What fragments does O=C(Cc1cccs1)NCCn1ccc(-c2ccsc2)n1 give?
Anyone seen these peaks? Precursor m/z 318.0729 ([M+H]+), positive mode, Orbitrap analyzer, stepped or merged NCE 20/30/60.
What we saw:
large (30-100%): 168.0477 97.0103
medium (5-30%): 318.0728 44.0493
small (0-5%): 151.0322 194.0747
